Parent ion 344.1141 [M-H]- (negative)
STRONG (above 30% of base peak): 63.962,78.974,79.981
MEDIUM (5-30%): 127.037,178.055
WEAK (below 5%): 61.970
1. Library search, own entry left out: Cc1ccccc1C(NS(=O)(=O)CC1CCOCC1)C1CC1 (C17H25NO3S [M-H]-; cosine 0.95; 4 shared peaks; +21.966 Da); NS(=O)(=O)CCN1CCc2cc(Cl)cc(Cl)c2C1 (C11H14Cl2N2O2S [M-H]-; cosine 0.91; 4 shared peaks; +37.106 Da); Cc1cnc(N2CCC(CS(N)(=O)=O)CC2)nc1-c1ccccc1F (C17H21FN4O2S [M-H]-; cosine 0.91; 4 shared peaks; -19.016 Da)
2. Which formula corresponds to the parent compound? C16H21F2NO3S
3. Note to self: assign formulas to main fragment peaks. 178.055 C6H12NO3S-, 127.037 C7H5F2-, 79.981 H2NO2S-, 78.974 HNO2S-, 63.962 O2S-
4. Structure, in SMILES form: O=S(=O)(CC1CCCCO1)NC1CCCc2c(F)cc(F)cc21
5. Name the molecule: N-[(1R)-5,7-difluoro-1,2,3,4-tetrahydronaphthalen-1-yl]-1-(oxan-2-yl)methanesulfonamide
6. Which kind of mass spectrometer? Bruker timsTOF Pro 2
7. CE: 60 eV
8. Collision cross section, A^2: 178.1
